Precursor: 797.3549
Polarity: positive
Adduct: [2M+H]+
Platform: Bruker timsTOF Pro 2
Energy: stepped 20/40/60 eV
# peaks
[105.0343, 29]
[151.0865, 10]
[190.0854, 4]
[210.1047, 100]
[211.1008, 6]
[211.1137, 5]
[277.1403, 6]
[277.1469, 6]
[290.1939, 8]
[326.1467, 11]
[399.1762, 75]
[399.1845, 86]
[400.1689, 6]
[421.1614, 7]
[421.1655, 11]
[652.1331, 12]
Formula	C24H22N4O2
Precursor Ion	C48H45N8O4+
Smiles	c1cccc(-c2nc3ccccc3[nH]2)c1NC(=O)CCCNC(=O)c1ccccc1
